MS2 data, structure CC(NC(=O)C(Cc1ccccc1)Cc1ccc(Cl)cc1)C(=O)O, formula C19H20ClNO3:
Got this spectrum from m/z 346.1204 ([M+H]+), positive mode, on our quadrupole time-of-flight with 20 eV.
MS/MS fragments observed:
90.0555 272
91.0545 444
117.0703 344
125.0159 806
151.0314 606
257.0735 999
CCS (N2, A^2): 179.3
